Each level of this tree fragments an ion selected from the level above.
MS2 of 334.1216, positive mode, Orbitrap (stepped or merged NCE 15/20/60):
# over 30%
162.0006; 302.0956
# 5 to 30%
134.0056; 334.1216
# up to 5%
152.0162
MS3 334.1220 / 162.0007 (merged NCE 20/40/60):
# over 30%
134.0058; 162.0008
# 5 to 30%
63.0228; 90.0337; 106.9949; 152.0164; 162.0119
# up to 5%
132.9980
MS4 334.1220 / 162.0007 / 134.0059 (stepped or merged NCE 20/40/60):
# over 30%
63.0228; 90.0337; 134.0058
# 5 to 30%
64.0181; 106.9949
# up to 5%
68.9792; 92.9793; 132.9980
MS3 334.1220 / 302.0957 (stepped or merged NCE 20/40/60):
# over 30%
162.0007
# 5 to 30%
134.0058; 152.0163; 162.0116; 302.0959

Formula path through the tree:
C16H20N3O3S+, minus C8H16N2O2 gives C8H4NOS+, minus CO gives C7H4NS+
C16H20N3O3S+, minus CH4O gives C15H16N3O2S+
adduct	[M+H]+
formula	C16H19N3O3S
smiles	COC(=O)N1CCC(CNC(=O)c2ccc3ncsc3c2)CC1
